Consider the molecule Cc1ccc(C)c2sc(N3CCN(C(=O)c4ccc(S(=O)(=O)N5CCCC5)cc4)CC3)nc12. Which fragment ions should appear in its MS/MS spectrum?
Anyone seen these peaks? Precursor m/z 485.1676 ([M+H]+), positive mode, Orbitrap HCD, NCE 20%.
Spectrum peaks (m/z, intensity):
133.1005=193
238.0533=39 (C11H12NO3S+)
276.0817=29
485.1671=999 (C24H29N4O3S2+)
